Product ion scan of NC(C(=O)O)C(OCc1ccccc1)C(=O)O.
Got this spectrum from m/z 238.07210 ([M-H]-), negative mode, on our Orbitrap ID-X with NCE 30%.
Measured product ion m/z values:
**>30%** 86.02433
**5-30%** 107.04989
